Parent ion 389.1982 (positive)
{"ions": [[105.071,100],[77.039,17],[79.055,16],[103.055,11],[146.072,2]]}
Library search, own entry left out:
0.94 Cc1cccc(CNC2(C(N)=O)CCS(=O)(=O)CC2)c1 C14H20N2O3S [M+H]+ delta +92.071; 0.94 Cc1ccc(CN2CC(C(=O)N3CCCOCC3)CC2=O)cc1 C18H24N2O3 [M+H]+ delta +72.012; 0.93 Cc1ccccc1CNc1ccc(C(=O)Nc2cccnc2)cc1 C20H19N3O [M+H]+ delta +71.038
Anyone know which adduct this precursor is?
[M+H]+
What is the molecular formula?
C23H24N4O2
Telltale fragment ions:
77.039 = phenyl
Calc. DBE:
14
Connectivity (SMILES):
c12ccccc1nc(NC(=O)CCc1c(C)noc1C)n2Cc1ccccc1C
Instrument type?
Bruker timsTOF Pro 2
Energy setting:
60 eV
Collision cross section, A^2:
186.1
